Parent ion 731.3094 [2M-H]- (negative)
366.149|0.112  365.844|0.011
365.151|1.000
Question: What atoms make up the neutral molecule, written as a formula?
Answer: C21H22N2O4
Question: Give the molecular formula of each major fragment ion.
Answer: 365.151 C21H21N2O4-
Question: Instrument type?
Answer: Bruker timsTOF Pro 2
Question: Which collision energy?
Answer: 20 eV
Question: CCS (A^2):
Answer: 267.4
